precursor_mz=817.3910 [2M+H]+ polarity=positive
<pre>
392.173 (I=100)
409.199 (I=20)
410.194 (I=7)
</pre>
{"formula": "C21H24N6O3", "fragments": "409.199 C21H25N6O3+, 392.173 C21H22N5O3+", "rdbe": "13", "groups": "amide, benzene ring, pyrazole, pyrimidine", "name": "6-(2-{[3-(ethylcarbamoyl)phenyl]carbamoyl}ethyl)-5,7-dimethylpyrazolo[1,5-a]pyrimidine-3-carboxamide", "smiles": "CCNC(=O)c1cccc(NC(=O)CCc2c(C)nc3c(C(N)=O)cnn3c2C)c1", "instrument": "Bruker timsTOF Pro 2", "collision_energy": "40 eV", "ccs": "267.6"}
